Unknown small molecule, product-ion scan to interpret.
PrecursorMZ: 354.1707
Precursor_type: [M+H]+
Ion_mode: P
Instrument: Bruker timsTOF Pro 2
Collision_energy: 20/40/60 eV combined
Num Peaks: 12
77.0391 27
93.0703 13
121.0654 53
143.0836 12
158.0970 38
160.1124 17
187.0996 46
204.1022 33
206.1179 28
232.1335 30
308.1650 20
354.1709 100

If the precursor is [M+H]+, then M = 354.1707 - 1.0073 = 353.1634 Da.
Got 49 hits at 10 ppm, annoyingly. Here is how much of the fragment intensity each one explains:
C14H23N7O2S +0.1 ppm, 96%
C18H24FNO5 -1.2 ppm, 96%
C21H23NO4 +2.0 ppm, 96%
C16H24ClN5O2 +4.4 ppm, 96%
Coverage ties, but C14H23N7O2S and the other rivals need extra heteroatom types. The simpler C21H23NO4 is right (+2.0 ppm; RDBE 11).
Working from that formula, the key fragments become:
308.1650 C20H22NO2+, loss of formic acid (or H2O + CO) (CH2O2)
232.1335 C14H18NO2+, loss of C7H6O2
206.1179 C12H16NO2+, loss of C9H8O2
204.1022 C12H14NO2+, loss of C9H10O2
187.0996 C12H13NO+, loss of C9H11O3
160.1124 C11H14N+, loss of C10H10O4
158.0970 C11H12N+, loss of C10H12O4
121.0654 C8H9O+, loss of C13H15NO3
77.0391 C6H5+, loss of C15H19NO4; phenyl
Record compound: 1-(2-phenoxypropanoyl)-4-phenylpiperidine-4-carboxylic acid [C21H23NO4] CC(Oc1ccccc1)C(=O)N1CCC(C(=O)O)(c2ccccc2)CC1
